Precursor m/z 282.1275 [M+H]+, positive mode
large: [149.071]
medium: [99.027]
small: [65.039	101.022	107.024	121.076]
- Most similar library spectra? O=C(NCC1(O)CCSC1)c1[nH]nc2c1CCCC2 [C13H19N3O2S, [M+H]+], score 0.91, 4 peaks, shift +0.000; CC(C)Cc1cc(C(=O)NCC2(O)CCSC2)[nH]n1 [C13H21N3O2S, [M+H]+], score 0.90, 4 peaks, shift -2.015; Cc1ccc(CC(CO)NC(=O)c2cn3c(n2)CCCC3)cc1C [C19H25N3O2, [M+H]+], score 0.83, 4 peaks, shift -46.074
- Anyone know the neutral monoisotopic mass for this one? 281.1198
- Formula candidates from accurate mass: C21H15N (-0.8 ppm), C13H19N3O2S (+1.5 ppm), C12H24ClNO2S (-5.0 ppm), C10H17F2N3O4 (+5.4 ppm); 20 CHNOPSFCl formulas within 10 ppm
- Which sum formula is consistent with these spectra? C13H19N3O2S
- Fragment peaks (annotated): 149.071 C8H9N2O+, 107.024 C5H3N2O+, 99.027 C5H7S+
- IHD? 6
- Write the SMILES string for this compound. C1CCCc2nc(C(=O)NCC3(O)CCSC3)cn21
- MS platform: Bruker timsTOF Pro 2
- CE: 40 eV
- Collision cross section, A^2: 171.4
